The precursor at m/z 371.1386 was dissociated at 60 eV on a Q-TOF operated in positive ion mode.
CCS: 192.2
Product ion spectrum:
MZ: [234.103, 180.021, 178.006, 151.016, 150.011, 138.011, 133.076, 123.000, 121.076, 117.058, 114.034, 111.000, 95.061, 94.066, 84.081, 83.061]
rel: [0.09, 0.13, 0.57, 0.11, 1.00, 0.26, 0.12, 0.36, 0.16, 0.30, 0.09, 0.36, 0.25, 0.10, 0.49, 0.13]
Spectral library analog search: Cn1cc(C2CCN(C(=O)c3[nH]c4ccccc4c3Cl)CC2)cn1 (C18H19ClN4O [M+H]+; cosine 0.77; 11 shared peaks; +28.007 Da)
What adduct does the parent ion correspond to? [M+H]+
Formulas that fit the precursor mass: C18H19ClN6O (+1.2 ppm), C15H20ClFN6O2 (-1.9 ppm), C17H26Cl2F2O2 (+9.5 ppm); 108 CHNOPSFCl formulas within 10 ppm
Give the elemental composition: C18H19ClN6O
Structure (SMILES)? Cn1nccc1C1CCCCN1C(=O)c1cn(-c2ccccc2Cl)nn1
